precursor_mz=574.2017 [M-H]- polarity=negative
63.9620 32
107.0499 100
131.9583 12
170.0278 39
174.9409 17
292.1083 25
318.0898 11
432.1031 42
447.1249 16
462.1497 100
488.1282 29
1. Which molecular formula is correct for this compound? C31H33N3O6S
2. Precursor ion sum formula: C31H32N3O6S-
3. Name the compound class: Benzenoids > Benzene and substituted derivatives > Benzenesulfonamides
4. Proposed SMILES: COc1cc(C(=O)NS(=O)(=O)c2ccccc2C)ccc1Cc1cn(C)c2ccc(NC(=O)OC3CCCC3)cc12
5. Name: zafirlukast
6. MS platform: Orbitrap ID-X
7. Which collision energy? NCE 45%
